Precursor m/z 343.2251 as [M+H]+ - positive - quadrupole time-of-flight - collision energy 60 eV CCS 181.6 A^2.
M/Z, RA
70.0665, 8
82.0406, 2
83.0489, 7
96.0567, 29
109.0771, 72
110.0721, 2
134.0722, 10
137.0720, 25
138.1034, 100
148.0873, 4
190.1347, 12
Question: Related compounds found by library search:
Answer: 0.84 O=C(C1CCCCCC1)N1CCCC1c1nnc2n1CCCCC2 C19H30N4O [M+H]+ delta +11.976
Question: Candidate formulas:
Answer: C20H29F3O (+2.3 ppm), C18H26N6O (+3.0 ppm), C10H30N8O3S (+4.9 ppm), C11H31N6O4P (+9.9 ppm); 25 CHNOPSFCl formulas within 10 ppm
Question: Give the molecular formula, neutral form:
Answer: C18H26N6O
Question: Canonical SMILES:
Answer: C1CCCCc2nnc(C3CCCN3C(=O)Cc3c(C)n[nH]c3C)n21
